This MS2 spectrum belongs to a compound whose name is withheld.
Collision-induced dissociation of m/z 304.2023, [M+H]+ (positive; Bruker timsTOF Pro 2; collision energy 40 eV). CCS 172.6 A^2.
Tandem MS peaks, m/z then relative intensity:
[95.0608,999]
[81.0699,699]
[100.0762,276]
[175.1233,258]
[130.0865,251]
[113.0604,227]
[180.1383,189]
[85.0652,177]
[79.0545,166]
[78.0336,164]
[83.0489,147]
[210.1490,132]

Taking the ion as [M+H]+, the neutral mass is 304.2023 - 1.0073 = 303.1950 Da.
Got 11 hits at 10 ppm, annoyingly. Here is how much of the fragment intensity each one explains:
C17H25N3O2 +1.1 ppm, 100%
C14H26FN3O3 -2.6 ppm, 89%
C14H29N3O2S -10.0 ppm, 89%
best_formula=C17H25N3O2 ppm_error=+1.1 rdbe=7
Candidate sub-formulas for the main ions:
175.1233 C11H15N2+, loss of C6H11NO2
130.0865 C6H12NO2+, loss of C11H14N2
100.0762 C5H10NO+, loss of C12H16N2O
95.0608 C5H7N2+, loss of C12H19NO2
81.0699 C6H9+, loss of C11H17N3O2
Pretty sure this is C1CC(Nc2ccccn2)CCC1NC(=O)C1(CC)COC1 - formula checks out as C17H25N3O2.
